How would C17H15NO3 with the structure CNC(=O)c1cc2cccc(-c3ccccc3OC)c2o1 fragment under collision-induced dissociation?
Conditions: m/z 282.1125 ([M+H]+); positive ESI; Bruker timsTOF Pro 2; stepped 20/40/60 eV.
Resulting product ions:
- intense: 152.0625,251.0711
- moderate: 154.0773,165.0704,167.0859,177.0698,180.0576,181.0648,182.0720,194.0735,195.0809,197.0965,221.0602,223.0754,225.0912,282.1131
- faint: 151.0548,222.0666,226.1229
Ion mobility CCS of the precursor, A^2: 165.2
